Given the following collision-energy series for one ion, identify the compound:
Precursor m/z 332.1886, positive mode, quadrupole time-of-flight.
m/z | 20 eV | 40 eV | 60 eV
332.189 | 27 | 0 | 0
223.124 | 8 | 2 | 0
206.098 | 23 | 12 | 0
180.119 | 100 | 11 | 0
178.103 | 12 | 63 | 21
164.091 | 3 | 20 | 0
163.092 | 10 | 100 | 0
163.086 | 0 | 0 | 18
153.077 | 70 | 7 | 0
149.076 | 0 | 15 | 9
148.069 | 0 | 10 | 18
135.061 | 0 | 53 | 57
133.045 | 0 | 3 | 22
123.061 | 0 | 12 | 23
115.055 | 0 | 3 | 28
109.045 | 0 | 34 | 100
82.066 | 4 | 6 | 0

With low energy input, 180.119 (C11H15FN+) is the prominent product ion; with high energy input, 109.045 (C7H6F+) is.
Adduct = [M+H]+
Fragments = 206.098 C12H13FNO+, 180.119 C11H15FN+, 178.103 C11H13FN+, 163.092 C11H12F+, 153.077 C6H9N4O+, 149.076 C10H10F+, 148.069 C10H9F+, 135.061 C9H8F+
Formula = C17H22FN5O
Smiles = CCn1cc(CNC(=O)N2CCC(C)C2c2cccc(F)c2)nn1
Name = N-[(1-ethyl-1H-1,2,3-triazol-4-yl)methyl]-2-(3-fluorophenyl)-3-methylpyrrolidine-1-carboxamide
